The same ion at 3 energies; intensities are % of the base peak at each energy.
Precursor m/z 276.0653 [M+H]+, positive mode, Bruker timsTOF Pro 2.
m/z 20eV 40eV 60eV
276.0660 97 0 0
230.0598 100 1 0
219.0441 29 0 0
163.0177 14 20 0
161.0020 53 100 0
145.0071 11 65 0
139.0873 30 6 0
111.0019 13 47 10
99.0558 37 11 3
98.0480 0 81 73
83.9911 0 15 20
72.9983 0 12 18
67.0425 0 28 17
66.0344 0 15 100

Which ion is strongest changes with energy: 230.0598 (C8H12N3O3S+) at the low end, 66.0344 (C4H4N+) at the high end.
{"fragments": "230.0598 C8H12N3O3S+; 219.0441 C7H11N2O4S+; 163.0177 C4H7N2O3S+; 161.0020 C4H5N2O3S+; 145.0071 C4H5N2O2S+; 99.0558 C4H7N2O+; 98.0480 C4H6N2O+; 83.9911 C3H2NS+", "formula": "C9H13N3O5S", "smiles": "O=C(O)CN(CC=C)S(=O)(=O)c1c(N)noc1C"}
